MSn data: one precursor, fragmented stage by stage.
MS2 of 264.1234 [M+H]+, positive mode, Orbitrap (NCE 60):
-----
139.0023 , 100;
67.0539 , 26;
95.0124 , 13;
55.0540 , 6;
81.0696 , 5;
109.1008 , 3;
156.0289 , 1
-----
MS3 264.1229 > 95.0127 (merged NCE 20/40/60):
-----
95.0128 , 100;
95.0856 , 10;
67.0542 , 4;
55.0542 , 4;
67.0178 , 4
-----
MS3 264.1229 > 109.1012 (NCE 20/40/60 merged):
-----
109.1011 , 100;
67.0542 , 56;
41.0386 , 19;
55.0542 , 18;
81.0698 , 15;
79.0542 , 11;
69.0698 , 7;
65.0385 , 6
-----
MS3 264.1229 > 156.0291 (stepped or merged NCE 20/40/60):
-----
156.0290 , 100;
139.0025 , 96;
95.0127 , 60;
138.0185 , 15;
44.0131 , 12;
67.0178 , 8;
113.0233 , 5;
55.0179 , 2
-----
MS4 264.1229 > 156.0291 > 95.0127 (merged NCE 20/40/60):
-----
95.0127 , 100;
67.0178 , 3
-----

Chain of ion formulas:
C14H18NO4+ -(C9H15NO2)-> C5H3O2+
C14H18NO4+ -(C6H5NO4)-> C8H13+
C14H18NO4+ -(C8H12)-> C6H6NO4+ -(CH3NO2)-> C5H3O2+
1. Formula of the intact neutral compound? C14H17NO4
2. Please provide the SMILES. O=C(O)c1ccc(C(=O)N2CC3CCCCC3C2)o1
